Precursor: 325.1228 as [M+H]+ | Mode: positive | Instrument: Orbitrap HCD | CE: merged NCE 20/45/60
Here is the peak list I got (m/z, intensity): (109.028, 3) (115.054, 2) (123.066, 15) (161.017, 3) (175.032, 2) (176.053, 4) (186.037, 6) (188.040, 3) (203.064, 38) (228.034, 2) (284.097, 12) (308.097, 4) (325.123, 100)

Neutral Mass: 324.1157
Precursor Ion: C16H17N6S+
Fragments: 308.097 C16H14N5S+; 284.097 C14H14N5S+; 203.064 C11H11N2S+; 186.037 C11H8NS+; 123.066 C5H7N4+
Neutral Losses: H3N (ammonia) to 308.097; C2H3N (acetonitrile) to 284.097
Formula: C16H16N6S
Rdbe: 12
Groups: aniline nitrogen; nitrile; thiophene; pyrazole; pyrimidine
Smiles: Cc1nn(-c2ncnc3sc4c(c23)CCCCC4)c(N)c1C#N
